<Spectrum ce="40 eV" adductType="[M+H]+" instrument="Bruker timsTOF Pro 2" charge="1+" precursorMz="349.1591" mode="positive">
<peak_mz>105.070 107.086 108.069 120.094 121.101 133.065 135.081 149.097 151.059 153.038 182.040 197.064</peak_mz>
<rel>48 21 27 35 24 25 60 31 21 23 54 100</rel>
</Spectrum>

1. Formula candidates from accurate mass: C18H24N2O3S (+3.0 ppm), C17H26ClFO4 (+4.2 ppm), C10H23ClF2N6O3 (+8.6 ppm); 65 CHNOPSFCl formulas within 10 ppm
2. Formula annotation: C18H24N2O3S
3. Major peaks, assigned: 197.064 C10H13O2S+, 182.040 C9H10O2S+, 135.081 C9H11O+, 120.094 C9H12+, 105.070 C8H9+
4. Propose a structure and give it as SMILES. CCOc1cc(C)c(C(C)C)cc1S(=O)(=O)Nc1cccc(C)n1
